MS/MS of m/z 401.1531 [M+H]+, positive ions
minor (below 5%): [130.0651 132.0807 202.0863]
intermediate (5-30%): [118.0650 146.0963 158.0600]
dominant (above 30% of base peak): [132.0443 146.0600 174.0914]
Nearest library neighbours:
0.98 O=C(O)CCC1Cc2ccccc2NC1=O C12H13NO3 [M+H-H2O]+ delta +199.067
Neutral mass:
400.1457
Which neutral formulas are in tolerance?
C15H23F3N2O7 (+0.2 ppm), C21H24N2O4S (+0.4 ppm), C16H19F3N6O3 (-3.1 ppm), C11H25N6O8P (-3.3 ppm), C18H22F6O3 (-3.7 ppm); 75 CHNOPSFCl formulas within 5 ppm
Formula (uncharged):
C21H24N2O4S
Which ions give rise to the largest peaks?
174.0914 C11H12NO+; 146.0600 C9H8NO+; 132.0443 C8H6NO+
Substructure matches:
amide; lactam; sulfonamide; benzene ring
Identify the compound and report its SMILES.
CC(C)c1cccc(S(=O)(=O)NC(=O)CCC2Cc3ccccc3NC2=O)c1
Instrument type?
Orbitrap ID-X
Collision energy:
NCE 60
